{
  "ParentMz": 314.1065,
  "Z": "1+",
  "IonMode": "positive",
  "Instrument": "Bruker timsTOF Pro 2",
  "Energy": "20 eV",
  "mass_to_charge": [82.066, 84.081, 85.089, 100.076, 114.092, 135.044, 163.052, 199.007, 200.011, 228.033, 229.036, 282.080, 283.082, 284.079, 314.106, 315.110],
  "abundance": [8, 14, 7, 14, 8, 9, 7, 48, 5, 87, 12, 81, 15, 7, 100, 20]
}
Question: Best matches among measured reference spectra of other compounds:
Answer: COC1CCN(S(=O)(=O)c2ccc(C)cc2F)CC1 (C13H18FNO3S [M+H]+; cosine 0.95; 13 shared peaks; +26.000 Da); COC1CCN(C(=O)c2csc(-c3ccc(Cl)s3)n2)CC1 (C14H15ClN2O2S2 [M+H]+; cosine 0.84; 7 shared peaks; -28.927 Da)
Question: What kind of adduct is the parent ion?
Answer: [M+H]+
Question: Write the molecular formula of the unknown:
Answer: C14H19NO5S
Question: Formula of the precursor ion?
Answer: C14H20NO5S+
Question: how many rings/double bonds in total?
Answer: 6
Question: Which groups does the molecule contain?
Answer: carboxylic acid, methoxy, sulfonamide, benzene ring, piperidine
Question: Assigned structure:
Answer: O=C(O)Cc1ccc(S(=O)(=O)N2CCC(OC)CC2)cc1
